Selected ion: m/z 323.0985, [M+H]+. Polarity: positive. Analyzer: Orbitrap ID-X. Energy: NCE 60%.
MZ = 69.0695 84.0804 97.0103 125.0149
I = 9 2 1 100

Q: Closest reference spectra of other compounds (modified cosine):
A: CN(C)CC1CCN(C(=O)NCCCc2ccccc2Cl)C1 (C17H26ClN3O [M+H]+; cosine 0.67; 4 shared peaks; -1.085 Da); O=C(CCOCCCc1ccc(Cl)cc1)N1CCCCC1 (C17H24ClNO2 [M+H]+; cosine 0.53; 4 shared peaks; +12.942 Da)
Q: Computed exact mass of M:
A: 322.0907
Q: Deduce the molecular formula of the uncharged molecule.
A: C16H19ClN2OS
Q: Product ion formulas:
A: 125.0149 C7H6Cl+, 69.0695 C5H9+
Q: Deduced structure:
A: O=C(C1CCCC1)N1CCN=C1SCc1ccc(Cl)cc1
